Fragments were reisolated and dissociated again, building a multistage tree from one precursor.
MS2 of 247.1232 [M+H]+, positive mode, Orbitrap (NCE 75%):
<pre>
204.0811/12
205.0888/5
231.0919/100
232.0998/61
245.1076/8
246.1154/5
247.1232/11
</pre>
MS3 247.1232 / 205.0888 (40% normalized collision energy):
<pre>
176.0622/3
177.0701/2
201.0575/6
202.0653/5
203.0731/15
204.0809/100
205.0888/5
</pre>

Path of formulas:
C17H15N2+, minus C2H4N gives C15H11N+
1. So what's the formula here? C17H14N2
2. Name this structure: ellipticine
3. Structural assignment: Cc1c2ccncc2c(C)c2c1[nH]c1ccccc12
